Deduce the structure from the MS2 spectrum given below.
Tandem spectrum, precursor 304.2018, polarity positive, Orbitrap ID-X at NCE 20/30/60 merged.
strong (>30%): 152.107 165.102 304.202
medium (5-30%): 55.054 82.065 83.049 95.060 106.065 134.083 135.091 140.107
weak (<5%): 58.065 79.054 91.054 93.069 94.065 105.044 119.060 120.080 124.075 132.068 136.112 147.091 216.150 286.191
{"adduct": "[M+H]+", "neutral_mass": "303.1947", "formula": "C17H25N3O2", "smiles": "Cn1nccc1C1OCCC1CN1CC2CC3CC2C1C3O"}
